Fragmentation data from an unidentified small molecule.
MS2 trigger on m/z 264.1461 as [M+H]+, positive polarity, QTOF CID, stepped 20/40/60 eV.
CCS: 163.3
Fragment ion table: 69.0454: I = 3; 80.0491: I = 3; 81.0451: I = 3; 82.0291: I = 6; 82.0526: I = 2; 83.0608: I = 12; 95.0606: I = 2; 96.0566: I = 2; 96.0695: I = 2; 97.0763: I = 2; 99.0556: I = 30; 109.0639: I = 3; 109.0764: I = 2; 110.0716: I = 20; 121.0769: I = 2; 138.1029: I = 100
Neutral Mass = 263.1382
Formula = C12H17N5O2
Rdbe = 7
Groups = amide, aniline nitrogen, pyrazole
Smiles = Cc1cc(NC(=O)C(C)Nc2cnn(CC)c2)on1
